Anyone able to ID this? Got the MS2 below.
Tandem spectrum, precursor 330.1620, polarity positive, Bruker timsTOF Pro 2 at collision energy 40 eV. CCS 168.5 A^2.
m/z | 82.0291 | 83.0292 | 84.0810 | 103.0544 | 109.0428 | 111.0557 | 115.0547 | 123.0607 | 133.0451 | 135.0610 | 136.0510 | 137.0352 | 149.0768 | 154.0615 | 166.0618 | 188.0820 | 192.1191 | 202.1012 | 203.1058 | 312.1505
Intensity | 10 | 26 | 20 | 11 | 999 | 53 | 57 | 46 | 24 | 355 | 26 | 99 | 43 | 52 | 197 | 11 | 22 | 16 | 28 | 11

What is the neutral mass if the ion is [M+H]+? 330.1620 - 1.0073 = 329.1547 Da.
Taking C18H20FN3O2 from the 43 candidates at 10 ppm (+2.3 ppm error, RDBE 10).
With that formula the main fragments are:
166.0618 C7H8N3O2+, loss of C11H13F
154.0615 C6H8N3O2+, loss of C12H13F
149.0768 C10H10F+, loss of C8H11N3O2
137.0352 C6H5N2O2+, loss of C12H16FN
135.0610 C9H8F+, loss of C9H13N3O2
123.0607 C8H8F+, loss of C10H13N3O2
115.0547 C9H7+, loss of C9H14FN3O2
111.0557 C5H7N2O+, loss of C13H14FNO
Annotated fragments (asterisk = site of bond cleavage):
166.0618 *CN(*)C(=O)c1ccnc(OC)n1
154.0615 *N(*)C(=O)c1ccnc(OC)n1
149.0768 *CCC(*)Cc1ccccc1F
137.0352 *C(=O)c1ccnc(OC)n1
Match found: C18H20FN3O2 / COc1nccc(C(=O)N2CCCCC2Cc2ccccc2F)n1
